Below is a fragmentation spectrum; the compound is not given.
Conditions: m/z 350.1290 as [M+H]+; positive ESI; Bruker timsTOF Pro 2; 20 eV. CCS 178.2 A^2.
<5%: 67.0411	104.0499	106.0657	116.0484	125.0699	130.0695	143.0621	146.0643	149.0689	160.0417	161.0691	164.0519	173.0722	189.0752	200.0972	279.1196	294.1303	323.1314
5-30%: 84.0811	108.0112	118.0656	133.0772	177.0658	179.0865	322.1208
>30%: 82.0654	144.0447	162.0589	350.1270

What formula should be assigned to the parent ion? C15H20N5O3S+. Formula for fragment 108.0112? C2H6NO2S+. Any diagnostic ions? 84.0811 = tetrahydropyridinium (piperidine type). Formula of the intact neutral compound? C15H19N5O3S. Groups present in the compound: amide, sulfonamide, benzene ring, piperidine. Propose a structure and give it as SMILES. CS(=O)(=O)N1CCC(NC(=O)c2cn(-c3ccccc3)nn2)CC1.
